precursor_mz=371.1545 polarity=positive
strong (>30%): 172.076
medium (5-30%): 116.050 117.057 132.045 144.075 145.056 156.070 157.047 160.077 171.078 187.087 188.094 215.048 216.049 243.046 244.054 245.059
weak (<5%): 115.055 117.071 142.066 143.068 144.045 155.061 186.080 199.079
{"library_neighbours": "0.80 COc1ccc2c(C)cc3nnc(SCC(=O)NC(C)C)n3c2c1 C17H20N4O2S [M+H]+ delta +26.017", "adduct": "[M+H]+", "candidate_formulas": "C14H25F3N4S2 (-0.1 ppm), C19H22N4O2S (+2.4 ppm), C16H26ClF3N2S (+4.0 ppm), C14H20F2N8S (-7.4 ppm), C23H24ClFO (-7.4 ppm); 90 CHNOPSFCl formulas within 10 ppm", "formula": "C19H22N4O2S", "fragments": "244.054 C12H10N3OS+", "groups": "amide; methoxy; thioether; benzene ring; pyridine", "smiles": "COc1ccc2c(C)cc3nnc(SCC(=O)NC(C)C4CC4)n3c2c1", "instrument": "Bruker timsTOF Pro 2", "collision_energy": "60 eV", "ccs": "187.8"}
